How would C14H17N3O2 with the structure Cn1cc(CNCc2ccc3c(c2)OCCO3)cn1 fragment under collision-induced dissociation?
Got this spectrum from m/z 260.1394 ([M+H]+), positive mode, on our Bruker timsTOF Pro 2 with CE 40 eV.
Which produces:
149.061	999
95.061	228	C5H7N2+
105.035	185
77.039	171	C6H5+
93.071	103
123.045	101
124.049	65
121.067	51
123.040	45
136.097	34
103.053	28	C8H7+
Collision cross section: 165.3
